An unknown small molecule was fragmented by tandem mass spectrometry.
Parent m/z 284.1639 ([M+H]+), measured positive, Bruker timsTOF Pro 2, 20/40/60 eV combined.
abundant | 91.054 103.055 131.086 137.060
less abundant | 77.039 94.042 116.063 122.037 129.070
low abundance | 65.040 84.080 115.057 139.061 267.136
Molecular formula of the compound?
C18H21NO2
Proposed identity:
2-methoxy-5-{[(1-phenylcyclobutyl)amino]methyl}phenol
Output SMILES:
C1CCC1(NCc1ccc(OC)c(O)c1)c1ccccc1
